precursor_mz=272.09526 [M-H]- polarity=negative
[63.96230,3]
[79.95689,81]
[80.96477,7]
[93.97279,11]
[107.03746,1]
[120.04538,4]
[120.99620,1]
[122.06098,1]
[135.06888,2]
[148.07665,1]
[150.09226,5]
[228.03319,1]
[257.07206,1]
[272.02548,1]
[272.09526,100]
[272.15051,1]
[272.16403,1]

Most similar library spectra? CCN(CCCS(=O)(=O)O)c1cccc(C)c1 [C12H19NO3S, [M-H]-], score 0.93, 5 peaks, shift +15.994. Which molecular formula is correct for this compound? C12H19NO4S. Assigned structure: CCN(CCCS(=O)(=O)O)c1cccc(OC)c1. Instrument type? Orbitrap ID-X, MSn scans merged into one pseudo-MS2. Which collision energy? stepped or merged NCE 20/40/45/60.
